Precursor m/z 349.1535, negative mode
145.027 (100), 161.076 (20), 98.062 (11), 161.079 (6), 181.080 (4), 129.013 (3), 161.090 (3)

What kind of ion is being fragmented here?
[M-H]-
Based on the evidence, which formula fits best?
C19H21F3N2O
Detected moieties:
amide; primary amine; benzene ring; trifluoromethyl
Which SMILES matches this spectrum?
CC(NC(=O)C(C)C(N)c1ccccc1)c1cccc(C(F)(F)F)c1
MS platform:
Bruker timsTOF Pro 2
Collision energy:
60 eV
CCS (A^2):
183.3
